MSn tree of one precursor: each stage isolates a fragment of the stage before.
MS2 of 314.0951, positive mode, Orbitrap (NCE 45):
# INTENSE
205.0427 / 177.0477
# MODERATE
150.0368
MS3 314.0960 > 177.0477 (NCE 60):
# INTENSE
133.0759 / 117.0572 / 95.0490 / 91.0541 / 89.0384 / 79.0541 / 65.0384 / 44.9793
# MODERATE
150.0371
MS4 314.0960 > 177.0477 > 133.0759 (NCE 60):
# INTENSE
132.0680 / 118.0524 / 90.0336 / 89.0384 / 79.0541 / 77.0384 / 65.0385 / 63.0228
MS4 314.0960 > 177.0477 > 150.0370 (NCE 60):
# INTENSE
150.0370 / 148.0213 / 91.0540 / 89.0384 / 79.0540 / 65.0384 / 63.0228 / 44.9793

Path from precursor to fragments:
C16H16N3O2S+ -(C7H7NO2)-> C9H9N2S+ -(CS)-> C8H9N2+
C16H16N3O2S+ -(C7H7NO2)-> C9H9N2S+ -(CHN)-> C8H8NS+
ADDUCT: [M+H]+
FORMULA: C16H15N3O2S
SMILES: Cc1cc(C)c2c(N)c(C(=O)Nc3cccc(O)c3)sc2n1
